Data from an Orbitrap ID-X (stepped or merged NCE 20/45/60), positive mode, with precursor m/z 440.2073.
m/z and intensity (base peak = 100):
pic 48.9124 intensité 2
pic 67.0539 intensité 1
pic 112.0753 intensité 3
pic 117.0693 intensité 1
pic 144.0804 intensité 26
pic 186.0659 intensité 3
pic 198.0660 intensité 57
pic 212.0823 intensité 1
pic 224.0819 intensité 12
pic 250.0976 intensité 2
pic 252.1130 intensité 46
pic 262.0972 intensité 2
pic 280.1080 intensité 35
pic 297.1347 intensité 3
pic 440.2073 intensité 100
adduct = [M+H]+
formula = C26H25N5O2
fragments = 280.1080 C16H14N3O2+; 252.1130 C15H14N3O+; 224.0819 C13H10N3O+; 198.0660 C11H8N3O+; 144.0804 C10H10N+
smiles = O=C(NCCc1c[nH]c2ccccc12)C1CCN(c2ncnc3c2oc2ccccc23)CC1
